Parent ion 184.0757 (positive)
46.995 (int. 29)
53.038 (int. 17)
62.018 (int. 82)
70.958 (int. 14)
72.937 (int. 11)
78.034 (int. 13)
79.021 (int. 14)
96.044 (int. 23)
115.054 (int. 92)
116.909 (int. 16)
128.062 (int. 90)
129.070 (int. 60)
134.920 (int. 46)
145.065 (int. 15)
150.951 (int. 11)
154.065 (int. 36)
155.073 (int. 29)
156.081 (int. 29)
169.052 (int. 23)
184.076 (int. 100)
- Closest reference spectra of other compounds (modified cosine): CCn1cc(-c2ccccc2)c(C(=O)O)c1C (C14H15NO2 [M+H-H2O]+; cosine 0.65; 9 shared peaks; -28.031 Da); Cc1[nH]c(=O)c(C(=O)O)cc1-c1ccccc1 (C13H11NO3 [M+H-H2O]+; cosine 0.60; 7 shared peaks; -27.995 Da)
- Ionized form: [M+H-H2O]+
- Elemental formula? C12H11NO2
- SMILES: Cn1ccc(C(=O)O)c1-c1ccccc1
- Instrument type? Orbitrap ID-X
- Collision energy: NCE 45%
